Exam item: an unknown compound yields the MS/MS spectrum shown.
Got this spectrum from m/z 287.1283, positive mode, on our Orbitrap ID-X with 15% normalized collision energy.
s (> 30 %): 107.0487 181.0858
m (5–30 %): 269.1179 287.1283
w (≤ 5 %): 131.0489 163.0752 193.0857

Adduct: [M+H]+
Neutral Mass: 286.1205
Precursor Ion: C17H19O4+
Neutral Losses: H2O (water) to 269.1179
Diagnostic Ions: 107.0487 = hydroxybenzyl
Formula: C17H18O4
Smiles: c1cc(CCC(=O)c2c(OC)cccc2OC)ccc1O
